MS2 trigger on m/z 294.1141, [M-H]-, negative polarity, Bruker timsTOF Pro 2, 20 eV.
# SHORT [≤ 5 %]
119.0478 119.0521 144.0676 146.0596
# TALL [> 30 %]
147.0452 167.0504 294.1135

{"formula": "C15H18FNO4", "smiles": "O=C(O)CC1CN(C(=O)CCc2ccccc2F)CCO1"}
